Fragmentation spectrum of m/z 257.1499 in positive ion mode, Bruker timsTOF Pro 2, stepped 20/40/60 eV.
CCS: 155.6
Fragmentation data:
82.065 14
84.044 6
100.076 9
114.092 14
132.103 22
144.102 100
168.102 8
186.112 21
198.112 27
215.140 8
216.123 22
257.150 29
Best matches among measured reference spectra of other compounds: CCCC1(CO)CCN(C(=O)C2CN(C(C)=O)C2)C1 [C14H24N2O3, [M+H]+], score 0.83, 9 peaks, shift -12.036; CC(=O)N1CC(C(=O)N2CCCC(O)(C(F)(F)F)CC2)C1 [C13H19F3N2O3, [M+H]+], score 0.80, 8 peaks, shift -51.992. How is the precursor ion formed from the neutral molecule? [M+H]+. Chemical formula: C12H20N2O4. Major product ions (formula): 198.112 C10H16NO3+; 186.112 C9H16NO3+; 144.102 C7H14NO2+; 132.103 C6H14NO2+; 114.092 C6H12NO+. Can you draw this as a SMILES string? COC1CC(CO)N(C(=O)C2CN(C(C)=O)C2)C1. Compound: 1-{3-[(2S,4R)-2-(hydroxymethyl)-4-methoxypyrrolidine-1-carbonyl]azetidin-1-yl}ethan-1-one.
